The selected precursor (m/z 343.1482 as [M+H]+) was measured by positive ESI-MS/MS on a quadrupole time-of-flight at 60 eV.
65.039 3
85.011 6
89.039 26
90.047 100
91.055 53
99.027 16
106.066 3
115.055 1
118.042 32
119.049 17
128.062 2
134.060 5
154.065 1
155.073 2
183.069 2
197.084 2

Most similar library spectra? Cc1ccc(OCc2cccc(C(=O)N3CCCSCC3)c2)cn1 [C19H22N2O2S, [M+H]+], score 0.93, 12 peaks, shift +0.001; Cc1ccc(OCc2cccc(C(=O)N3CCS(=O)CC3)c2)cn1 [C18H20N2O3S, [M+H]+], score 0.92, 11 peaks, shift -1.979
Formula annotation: C19H22N2O2S
Major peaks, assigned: 119.049 C8H7O+, 118.042 C8H6O+, 91.055 C7H7+, 90.047 C7H6+, 89.039 C7H5+
Loss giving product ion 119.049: C11H16N2OS
Key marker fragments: 91.055 = benzyl/tropylium
What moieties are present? amide, thioether, benzene ring, pyridine
2D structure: Cc1ccc(OCc2cccc(C(=O)NC3CCSCC3)c2)cn1
